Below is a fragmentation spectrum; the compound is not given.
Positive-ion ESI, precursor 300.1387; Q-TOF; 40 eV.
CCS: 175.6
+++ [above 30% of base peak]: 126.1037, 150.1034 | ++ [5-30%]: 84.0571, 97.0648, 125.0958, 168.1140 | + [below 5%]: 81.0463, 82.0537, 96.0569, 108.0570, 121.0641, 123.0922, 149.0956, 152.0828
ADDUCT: [M+H]+
FORMULA: C13H21N3O3S
SMILES: CCCc1cc(NC(=O)CS(=O)(=O)C2CCCC2)n[nH]1
NAME: 2-(cyclopentanesulfonyl)-N-(5-propyl-1H-pyrazol-3-yl)acetamide
